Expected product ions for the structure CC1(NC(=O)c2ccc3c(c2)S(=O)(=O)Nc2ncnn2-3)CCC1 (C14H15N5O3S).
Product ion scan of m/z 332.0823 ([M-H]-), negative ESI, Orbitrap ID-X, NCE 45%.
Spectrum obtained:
- HIGH (30-100%): 240.0892
- MID (5-30%): 122.0067, 156.0440, 157.0516, 244.1091, 268.1209, 304.0512, 332.0825
- LOW (0-5%): 147.9861, 186.0921, 197.0834, 216.0773
